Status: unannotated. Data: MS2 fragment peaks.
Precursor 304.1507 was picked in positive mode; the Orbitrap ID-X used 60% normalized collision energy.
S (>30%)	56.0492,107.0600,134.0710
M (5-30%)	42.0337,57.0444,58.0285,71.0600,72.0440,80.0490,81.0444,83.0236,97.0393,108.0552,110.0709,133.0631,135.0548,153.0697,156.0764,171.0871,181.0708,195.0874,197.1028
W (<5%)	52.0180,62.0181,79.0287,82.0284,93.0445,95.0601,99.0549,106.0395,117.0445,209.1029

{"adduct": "[M+H]+", "formula": "C13H17N7O2", "smiles": "COc1nc(OC)nc(N(C)C2CN(c3cnccn3)C2)n1", "name": "4,6-dimethoxy-N-methyl-N-[1-(pyrazin-2-yl)azetidin-3-yl]-1,3,5-triazin-2-amine"}
